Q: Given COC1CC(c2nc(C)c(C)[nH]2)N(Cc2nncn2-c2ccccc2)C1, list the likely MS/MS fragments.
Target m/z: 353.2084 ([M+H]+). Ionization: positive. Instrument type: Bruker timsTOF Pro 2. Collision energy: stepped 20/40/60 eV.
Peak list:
above 30% of base peak: m/z 353.2090 [C19H25N6O+],147.0916 [C9H11N2+],225.1140 [C13H13N4+],97.0765 [C5H9N2+],158.0718 [C9H8N3+],146.0720 [C8H8N3+],257.1403 [C14H17N4O+],208.1450 [C11H18N3O+],80.0501 [C5H6N+],131.0609 [C8H7N2+]
5-30%: m/z 176.1185 [C10H14N3+],135.0922 [C8H11N2+]
CCS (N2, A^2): 186.9
